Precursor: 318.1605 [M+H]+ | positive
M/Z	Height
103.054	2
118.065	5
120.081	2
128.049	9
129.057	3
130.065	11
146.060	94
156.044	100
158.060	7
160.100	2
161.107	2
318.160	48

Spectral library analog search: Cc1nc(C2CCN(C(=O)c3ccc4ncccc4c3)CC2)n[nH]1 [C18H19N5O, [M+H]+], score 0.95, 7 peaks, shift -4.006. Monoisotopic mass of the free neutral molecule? 317.1528. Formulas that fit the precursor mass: C12H21ClFN7 (+0.4 ppm), C20H19N3O (+1.3 ppm), C12H20F5N3O (+1.8 ppm); 15 CHNOPSFCl formulas within 5 ppm. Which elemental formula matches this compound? C20H19N3O. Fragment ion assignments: 158.060 C10H8NO+, 156.044 C10H6NO+, 146.060 C9H8NO+, 130.065 C9H8N+, 128.049 C9H6N+, 118.065 C8H8N+. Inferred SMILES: O=C(c1cncc2ccccc12)N1CCN(c2ccccc2)CC1. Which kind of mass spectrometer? Orbitrap ID-X. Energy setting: NCE 20/45/60 merged.
